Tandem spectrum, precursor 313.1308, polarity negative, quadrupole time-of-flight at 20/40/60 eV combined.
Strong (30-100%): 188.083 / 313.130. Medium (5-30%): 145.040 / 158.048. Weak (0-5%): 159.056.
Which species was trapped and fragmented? [M-H]-
Write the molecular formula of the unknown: C16H18N4O3
Fragment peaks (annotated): 188.083 C10H10N3O-, 158.048 C9H6N2O-, 145.040 C8H5N2O-
What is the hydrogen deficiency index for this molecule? 10
What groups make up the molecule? amide, lactam, benzene ring, pyrimidine
SMILES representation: CN1CC(C(=O)N(C)Cc2nc3ccccc3c(=O)[nH]2)CC1=O
